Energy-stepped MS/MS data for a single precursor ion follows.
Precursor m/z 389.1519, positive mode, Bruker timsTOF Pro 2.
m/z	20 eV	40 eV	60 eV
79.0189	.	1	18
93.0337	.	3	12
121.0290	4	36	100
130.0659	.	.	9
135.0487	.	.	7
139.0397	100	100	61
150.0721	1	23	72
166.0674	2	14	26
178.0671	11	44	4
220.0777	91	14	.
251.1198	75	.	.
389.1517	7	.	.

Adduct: [M+H]+
Fragments: 251.1198 C13H16FN2O2+; 220.0777 C12H11FNO2+; 178.0671 C10H9FNO+; 166.0674 C9H9FNO+; 150.0721 C9H9FN+; 121.0290 C7H5O2+; 93.0337 C6H5O+
Formula: C20H21FN2O5
Smiles: Cc1oc(CN(C)C(=O)CCN2C(=O)CCc3cc(F)ccc32)cc1C(=O)O
